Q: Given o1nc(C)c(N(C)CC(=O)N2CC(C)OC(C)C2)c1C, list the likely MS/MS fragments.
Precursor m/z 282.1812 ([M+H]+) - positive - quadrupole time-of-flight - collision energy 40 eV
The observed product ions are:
**large, 30-100%** 98.061 [C5H8NO+] 100.076 [C5H10NO+] 128.108 [C7H14NO+] 139.087 [C7H11N2O+]
**medium, 5-30%** 70.066 [C4H8N+] 84.045 [C4H6NO+] 110.097 [C7H12N+] 126.056 [C6H8NO2+]
**small, 0-5%** 72.082 [C4H10N+] 86.061 [C4H8NO+] 114.092 [C6H12NO+] 116.107 [C6H14NO+]
CCS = 170.7
